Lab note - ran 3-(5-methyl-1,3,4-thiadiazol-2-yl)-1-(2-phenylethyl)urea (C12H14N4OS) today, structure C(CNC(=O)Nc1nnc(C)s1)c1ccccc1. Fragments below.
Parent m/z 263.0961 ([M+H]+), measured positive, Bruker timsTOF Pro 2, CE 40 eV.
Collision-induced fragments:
"mz","RelativeIntensity","ion"
"74.006","4",""
"75.001","42",""
"99.001","15","C3H3N2S+"
"105.070","5","C8H9+"
"116.028","100","C3H6N3S+"
"142.007","3","C4H4N3OS+"
Collision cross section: 152.7
